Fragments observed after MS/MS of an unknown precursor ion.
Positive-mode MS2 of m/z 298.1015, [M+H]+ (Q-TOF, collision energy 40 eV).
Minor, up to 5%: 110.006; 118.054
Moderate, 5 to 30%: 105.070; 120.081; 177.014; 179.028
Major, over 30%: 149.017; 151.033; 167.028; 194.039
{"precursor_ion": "C16H16N3OS+", "fragments": "194.039 C8H8N3OS+, 179.028 C8H7N2OS+, 151.033 C7H7N2S+, 149.017 C7H5N2S+, 120.081 C8H10N+", "formula": "C16H15N3OS", "rdbe": "11", "smiles": "Cc1nsc2ncc(C(=O)NC(C)c3ccccc3)cc12"}
